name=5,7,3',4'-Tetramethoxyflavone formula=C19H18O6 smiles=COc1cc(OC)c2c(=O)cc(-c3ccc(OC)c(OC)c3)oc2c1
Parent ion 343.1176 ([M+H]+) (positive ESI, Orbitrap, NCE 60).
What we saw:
mz | Abundance | assignment
167.034 | 84 | 
270.089 | 28 | C16H14O4+
283.061 | 23 | C16H11O5+
284.069 | 23 | C16H12O5+
285.076 | 26 | C16H13O5+
299.092 | 60 | C17H15O5+
312.064 | 34 | C17H12O6+
327.087 | 100 | C18H15O6+
